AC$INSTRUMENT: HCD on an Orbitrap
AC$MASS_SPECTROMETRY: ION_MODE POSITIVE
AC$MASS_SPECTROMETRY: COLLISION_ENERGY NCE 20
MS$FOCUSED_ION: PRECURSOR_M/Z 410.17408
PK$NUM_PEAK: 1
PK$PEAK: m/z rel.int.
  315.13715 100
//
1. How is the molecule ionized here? [M+H]+
2. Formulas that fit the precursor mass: C18H29ClFNO6 (+0.1 ppm), C22H24ClN5O (-0.3 ppm), C19H27N3O5S (-0.8 ppm), C14H28ClN7O3S (+1.3 ppm), C15H30ClF2NO7 (-2.6 ppm); 64 CHNOPSFCl formulas within 5 ppm
3. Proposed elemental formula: C22H24ClN5O
4. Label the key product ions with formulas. 315.13715 C17H20ClN4+
5. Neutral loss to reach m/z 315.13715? C5H5NO
6. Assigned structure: O(c1ccccn1)C1CCC(c2nnc3n2-c2ccc(Cl)cc2CN(C)C3)CC1
7. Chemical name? Balovaptan
